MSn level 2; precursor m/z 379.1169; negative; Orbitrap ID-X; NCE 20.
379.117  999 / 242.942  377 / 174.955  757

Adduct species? [M+Cl]-. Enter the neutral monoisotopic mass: 344.1485. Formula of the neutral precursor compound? C17H20N4O4. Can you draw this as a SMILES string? c12cc(NC(=O)NC3(c4nc(C)no4)CCCCC3)ccc1OCO2.
